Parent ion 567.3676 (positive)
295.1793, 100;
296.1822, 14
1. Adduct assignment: [2M+Na]+
2. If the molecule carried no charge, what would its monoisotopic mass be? 272.1889
3. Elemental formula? C17H24N2O
4. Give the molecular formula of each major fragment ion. 295.1793 C17H24N2NaO+
5. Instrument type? Bruker timsTOF Pro 2
6. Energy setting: 40 eV
7. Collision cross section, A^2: 241.9
